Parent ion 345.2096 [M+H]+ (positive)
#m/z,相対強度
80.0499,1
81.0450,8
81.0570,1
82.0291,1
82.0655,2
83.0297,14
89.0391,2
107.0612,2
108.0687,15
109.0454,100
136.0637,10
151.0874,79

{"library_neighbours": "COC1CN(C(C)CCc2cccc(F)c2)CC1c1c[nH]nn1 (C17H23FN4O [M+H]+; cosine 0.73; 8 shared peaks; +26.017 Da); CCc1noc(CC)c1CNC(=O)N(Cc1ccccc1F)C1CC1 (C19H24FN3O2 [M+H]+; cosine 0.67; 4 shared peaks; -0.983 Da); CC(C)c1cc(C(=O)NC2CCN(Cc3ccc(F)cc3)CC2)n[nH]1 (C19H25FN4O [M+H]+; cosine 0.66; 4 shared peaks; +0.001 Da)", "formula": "C19H25FN4O", "fragments": "151.0874 C8H11N2O+, 109.0454 C7H6F+, 108.0687 C6H8N2+", "diagnostic_ions": "109.0454 = fluorobenzyl", "smiles": "Cn1nc(C(C)C)cc1C(=O)N1CCN(Cc2ccccc2F)CC1", "instrument": "Bruker timsTOF Pro 2", "collision_energy": "60 eV", "ccs": "192.9"}
